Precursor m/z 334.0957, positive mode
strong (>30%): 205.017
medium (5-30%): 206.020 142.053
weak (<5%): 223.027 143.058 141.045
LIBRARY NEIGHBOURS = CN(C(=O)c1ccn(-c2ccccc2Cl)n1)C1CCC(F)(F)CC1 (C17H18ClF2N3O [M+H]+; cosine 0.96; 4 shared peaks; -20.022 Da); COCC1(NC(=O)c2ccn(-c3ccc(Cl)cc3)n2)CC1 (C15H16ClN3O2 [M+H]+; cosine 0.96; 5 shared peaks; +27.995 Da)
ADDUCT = [M+H]+
NEUTRAL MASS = 333.0880
FORMULA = C16H16ClN3O3
FRAGMENTS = 205.017 C10H6ClN2O+; 142.053 C9H6N2+
SMILES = Clc1cccc(-n2ccc(C(=O)N3CCC(C)(C(=O)O)C3)n2)c1
INSTRUMENT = Bruker timsTOF Pro 2
COLLISION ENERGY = 40 eV
CCS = 179.8
